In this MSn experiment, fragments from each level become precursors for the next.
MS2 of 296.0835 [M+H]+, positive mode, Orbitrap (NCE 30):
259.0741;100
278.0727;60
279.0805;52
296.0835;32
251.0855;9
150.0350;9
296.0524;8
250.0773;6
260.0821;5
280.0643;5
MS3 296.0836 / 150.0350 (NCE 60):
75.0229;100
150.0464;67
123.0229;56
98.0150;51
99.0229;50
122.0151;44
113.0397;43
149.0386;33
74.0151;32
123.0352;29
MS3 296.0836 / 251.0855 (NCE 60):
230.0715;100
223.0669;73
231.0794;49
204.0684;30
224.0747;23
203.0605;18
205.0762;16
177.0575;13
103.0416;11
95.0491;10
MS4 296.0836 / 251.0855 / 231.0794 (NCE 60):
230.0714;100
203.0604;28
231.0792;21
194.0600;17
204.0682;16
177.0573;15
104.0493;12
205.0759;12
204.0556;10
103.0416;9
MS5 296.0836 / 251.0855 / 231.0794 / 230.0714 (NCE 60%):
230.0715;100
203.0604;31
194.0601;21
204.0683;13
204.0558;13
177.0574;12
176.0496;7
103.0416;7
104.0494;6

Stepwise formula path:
C16H11FN3O2+, minus C8H6N2O gives C8H5FNO+
C16H11FN3O2+, minus CHO2 gives C15H10FN3+, minus FH gives C15H9N3+, minus H gives C15H8N3+
{"formula": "C16H10FN3O2", "smiles": "c1cccc2[nH]c(-c3c(O)[nH]c4ccc(F)cc34)c(N=O)c12", "name": "5'-fluoroindirubinoxime"}
